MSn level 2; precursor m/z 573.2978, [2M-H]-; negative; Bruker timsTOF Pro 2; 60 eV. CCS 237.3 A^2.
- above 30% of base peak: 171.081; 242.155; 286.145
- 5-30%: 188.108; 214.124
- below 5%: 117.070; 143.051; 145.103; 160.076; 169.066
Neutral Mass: 287.1521
Formula: C17H21NO3
Groups: carboxylic acid; amide; benzene ring; pyrrolidine
Smiles: O=C(O)C1CCN(C(=O)C2(Cc3ccccc3)CCC2)C1
